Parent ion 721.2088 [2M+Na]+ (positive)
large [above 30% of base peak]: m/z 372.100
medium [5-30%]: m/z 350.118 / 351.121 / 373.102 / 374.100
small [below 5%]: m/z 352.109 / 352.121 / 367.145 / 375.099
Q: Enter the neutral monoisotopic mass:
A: 349.1096
Q: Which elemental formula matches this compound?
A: C16H19N3O4S
Q: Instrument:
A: Bruker timsTOF Pro 2
Q: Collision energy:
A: 20 eV
Q: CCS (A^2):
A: 249.1
